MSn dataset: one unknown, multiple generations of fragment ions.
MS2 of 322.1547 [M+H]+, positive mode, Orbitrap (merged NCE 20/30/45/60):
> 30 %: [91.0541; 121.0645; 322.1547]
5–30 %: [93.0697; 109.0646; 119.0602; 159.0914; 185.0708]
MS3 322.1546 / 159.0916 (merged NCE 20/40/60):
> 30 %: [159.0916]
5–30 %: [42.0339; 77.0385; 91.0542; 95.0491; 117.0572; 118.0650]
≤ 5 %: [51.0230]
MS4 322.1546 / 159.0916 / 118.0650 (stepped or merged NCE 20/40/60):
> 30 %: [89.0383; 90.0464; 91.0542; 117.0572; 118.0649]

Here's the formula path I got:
C19H20N3O2+, minus C9H9NO2 gives C10H11N2+, minus C2H3N gives C8H8N+
Formula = C19H19N3O2
Smiles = COc1ccccc1CNC(=O)c1cc(C)nn1-c1ccccc1
